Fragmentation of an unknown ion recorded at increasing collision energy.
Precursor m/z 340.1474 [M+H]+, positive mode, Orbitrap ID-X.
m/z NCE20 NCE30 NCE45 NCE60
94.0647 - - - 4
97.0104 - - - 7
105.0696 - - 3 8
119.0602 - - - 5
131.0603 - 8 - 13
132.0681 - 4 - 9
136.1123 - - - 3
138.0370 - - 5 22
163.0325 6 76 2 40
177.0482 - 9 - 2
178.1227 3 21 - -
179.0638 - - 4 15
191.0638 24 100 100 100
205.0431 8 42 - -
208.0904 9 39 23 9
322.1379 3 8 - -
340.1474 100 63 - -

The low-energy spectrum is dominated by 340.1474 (C19H22N3OS+), the high-energy spectrum by 191.0638 (C10H11N2S+).
{"fragments": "208.0904 C10H14N3S+, 205.0431 C10H9N2OS+, 191.0638 C10H11N2S+, 179.0638 C9H11N2S+, 178.1227 C11H16NO+, 163.0325 C8H7N2S+", "formula": "C19H21N3OS", "smiles": "c1(CCNC(=O)CCc2ccccc2)nc(-c2cccs2)cn1C"}
